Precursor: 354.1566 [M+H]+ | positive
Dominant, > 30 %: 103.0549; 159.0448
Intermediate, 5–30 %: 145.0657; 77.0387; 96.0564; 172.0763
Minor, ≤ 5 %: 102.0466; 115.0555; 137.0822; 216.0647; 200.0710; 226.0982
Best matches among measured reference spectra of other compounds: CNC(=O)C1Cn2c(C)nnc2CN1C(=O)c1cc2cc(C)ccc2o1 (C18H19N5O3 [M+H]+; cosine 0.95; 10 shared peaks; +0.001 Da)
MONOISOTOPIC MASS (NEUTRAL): 353.1488
Top-ranked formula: C18H19N5O3
Anything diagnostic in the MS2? 77.0387 = phenyl
Proper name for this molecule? N,3-dimethyl-7-(7-methyl-1-benzofuran-2-carbonyl)-5H,6H,7H,8H-[1,2,4]triazolo[4,3-a]pyrazine-6-carboxamide
Propose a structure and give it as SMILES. CNC(=O)C1Cn2c(C)nnc2CN1C(=O)c1cc2cccc(C)c2o1
Instrument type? Bruker timsTOF Pro 2
Energy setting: 60 eV
CCS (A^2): 186.7
